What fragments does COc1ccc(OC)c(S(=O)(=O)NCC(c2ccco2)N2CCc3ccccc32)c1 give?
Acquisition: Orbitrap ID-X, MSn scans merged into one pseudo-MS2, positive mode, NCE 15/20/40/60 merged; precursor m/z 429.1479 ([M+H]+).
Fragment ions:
dominant [over 30%] | 310.0748 [C14H16NO5S+] 109.0521 [C6H7NO+] 80.0493 [C5H6N+]
intermediate [5 to 30%] | 429.1481 [C22H25N2O5S+] 212.1071 [C14H14NO+] 185.0268 [C8H9O3S+] 155.0160 [C7H7O2S+] 127.0211 [C6H7OS+] 125.0595 [C7H9O2+] 120.0807 [C8H10N+] 111.0439 81.0571 [C5H7N+] 77.0385 [C6H5+] 53.0385 [C4H5+]
minor [up to 5%] | 169.0886 135.0551 [C7H7N2O+] 103.0542 [C8H7+] 95.0490 [C6H7O+] 84.0027 79.0540 [C6H7+]
